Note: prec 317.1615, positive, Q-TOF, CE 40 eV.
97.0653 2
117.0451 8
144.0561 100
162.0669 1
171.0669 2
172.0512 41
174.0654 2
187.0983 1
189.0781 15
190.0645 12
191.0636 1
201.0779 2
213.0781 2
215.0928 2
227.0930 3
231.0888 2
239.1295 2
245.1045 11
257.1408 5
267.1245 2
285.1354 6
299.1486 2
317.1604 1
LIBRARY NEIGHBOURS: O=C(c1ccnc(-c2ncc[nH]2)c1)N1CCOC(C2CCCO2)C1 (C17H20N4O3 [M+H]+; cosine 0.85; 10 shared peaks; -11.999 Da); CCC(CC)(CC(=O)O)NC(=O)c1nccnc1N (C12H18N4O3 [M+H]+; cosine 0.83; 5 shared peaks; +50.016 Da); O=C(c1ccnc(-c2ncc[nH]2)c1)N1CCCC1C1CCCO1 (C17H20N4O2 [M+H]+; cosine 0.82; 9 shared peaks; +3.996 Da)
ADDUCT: [M+H]+
FORMULA: C16H20N4O3
FRAGMENTS: 189.0781 C9H9N4O+; 172.0512 C9H6N3O+; 144.0561 C8H6N3+
SMILES: COC1CN(C(=O)c2ccnc(-c3ncc[nH]3)c2)C(C)(CO)C1
NAME: {1-[2-(1H-imidazol-2-yl)pyridine-4-carbonyl]-4-methoxy-2-methylpyrrolidin-2-yl}methanol
